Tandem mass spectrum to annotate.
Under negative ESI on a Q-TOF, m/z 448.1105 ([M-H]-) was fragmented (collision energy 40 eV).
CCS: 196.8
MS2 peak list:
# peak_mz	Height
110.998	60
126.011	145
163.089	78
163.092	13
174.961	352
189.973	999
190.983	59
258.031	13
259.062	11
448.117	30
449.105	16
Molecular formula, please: C21H24ClN3O4S
Structural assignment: O=C(CNC(=O)C1CCN(S(=O)(=O)c2ccc(Cl)cc2)CC1)NCc1ccccc1
